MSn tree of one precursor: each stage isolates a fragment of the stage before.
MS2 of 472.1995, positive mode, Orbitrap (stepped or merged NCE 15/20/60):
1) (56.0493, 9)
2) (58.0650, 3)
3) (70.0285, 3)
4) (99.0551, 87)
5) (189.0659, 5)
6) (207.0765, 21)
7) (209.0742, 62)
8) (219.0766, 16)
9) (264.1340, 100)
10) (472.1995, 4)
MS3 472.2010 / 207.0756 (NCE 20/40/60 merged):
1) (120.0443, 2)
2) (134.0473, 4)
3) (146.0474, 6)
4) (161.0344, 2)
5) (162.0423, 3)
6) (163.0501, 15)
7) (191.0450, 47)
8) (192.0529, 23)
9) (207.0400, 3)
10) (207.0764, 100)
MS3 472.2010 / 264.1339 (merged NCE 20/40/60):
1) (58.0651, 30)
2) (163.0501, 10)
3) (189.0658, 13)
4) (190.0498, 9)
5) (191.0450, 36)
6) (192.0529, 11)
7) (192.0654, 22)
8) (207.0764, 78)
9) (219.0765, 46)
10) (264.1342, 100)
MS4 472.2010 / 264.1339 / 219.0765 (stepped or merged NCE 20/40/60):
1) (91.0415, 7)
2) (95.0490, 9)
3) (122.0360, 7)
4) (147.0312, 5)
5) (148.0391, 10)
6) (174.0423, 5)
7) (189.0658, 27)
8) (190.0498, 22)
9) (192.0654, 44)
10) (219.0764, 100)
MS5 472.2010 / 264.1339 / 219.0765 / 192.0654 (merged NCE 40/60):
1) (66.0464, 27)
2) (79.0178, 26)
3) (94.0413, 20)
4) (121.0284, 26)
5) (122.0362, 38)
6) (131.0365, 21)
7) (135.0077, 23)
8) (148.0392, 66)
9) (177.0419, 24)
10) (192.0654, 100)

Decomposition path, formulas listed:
C23H30N5O4S+, minus C13H19N3OS gives C10H11N2O3+
C23H30N5O4S+, minus C10H12N2OS gives C13H18N3O3+, minus C2H7N gives C11H11N2O3+, minus CHN gives C10H10NO3+
Question: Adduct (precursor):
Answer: [M+H]+
Question: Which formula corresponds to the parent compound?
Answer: C23H29N5O4S
Question: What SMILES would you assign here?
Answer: CCN(Cc1nc2cc(OC)c(OC)cc2c(=O)[nH]1)C(=O)NCCN1CCc2sccc2C1
